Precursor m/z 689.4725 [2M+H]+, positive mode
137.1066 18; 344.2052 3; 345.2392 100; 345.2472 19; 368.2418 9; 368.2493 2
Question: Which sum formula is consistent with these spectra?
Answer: C18H28N6O
Question: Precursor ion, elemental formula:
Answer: C36H57N12O2+
Question: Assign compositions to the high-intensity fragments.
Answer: 345.2392 C18H29N6O+; 137.1066 C8H13N2+
Question: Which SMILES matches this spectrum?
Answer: CN1C(=O)CC(CNCc2c[nH]nc2C(C)(C)C)C1c1cnn(C)c1
Question: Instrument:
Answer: Bruker timsTOF Pro 2
Question: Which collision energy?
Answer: 20 eV
Question: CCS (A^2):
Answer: 274.9
